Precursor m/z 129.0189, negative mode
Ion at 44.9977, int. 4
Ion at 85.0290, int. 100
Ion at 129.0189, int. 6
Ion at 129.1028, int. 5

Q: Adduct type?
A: [M-H]-
Q: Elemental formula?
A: C5H6O4
Q: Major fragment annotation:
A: 85.0290 C4H5O2-, 44.9977 CHO2-
Q: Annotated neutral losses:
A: CO2 (carbon dioxide) to 85.0290
Q: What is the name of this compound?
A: Itaconic acid
Q: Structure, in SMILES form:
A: C=C(CC(=O)O)C(=O)O
Q: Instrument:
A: Orbitrap ID-X
Q: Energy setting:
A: 20% (normalized)
